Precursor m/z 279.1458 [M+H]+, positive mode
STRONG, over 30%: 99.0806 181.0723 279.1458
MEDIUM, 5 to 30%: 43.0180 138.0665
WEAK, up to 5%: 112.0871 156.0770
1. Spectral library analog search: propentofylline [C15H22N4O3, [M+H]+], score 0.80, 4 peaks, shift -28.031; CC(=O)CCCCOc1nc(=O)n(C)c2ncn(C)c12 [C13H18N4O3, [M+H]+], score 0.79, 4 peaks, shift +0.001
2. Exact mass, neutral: 278.1379
3. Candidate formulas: C10H19FN4O4 (-1.8 ppm), C13H18N4O3 (+2.3 ppm), C11H20F2N4S (+3.1 ppm), C11H23N2O4P (-3.7 ppm), C13H26O2S2 (+4.0 ppm); 6 CHNOPSFCl formulas within 5 ppm
4. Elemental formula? C13H18N4O3
5. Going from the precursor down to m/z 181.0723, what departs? C6H10O
6. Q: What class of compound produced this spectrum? Imidazopyrimidines / Purines and purine derivatives
7. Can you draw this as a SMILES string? CC(=O)CCCCn1c(=O)c2c(ncn2C)n(C)c1=O
8. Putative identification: pentoxifylline
9. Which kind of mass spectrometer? Orbitrap ID-X
10. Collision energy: 20% (normalized)
